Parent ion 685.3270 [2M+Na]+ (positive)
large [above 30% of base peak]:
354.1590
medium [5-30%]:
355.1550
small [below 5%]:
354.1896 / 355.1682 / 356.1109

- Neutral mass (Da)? 331.1696
- Which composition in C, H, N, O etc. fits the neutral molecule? C18H22FN3O2
- Deduce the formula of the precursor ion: C36H44F2N6NaO4+
- Major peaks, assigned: 354.1590 C18H22FN3NaO2+
- MS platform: Bruker timsTOF Pro 2
- Which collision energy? 20 eV
- Collision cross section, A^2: 264.5
